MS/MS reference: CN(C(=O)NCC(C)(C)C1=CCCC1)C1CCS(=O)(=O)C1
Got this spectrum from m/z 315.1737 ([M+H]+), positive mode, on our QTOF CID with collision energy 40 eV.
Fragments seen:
[70.0660:49] <C4H8N+>; [81.0707:47] <C6H9+>; [109.0658:22] <C7H9O+>; [109.1017:95] <C8H13+>; [119.0168:591] <C4H7O2S+>; [123.1173:48] <C9H15+>; [150.0589:140] <C5H12NO2S+>; [166.1232:120] <C10H16NO+>; [176.0380:999] <C6H10NO3S+>
CCS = 172.4
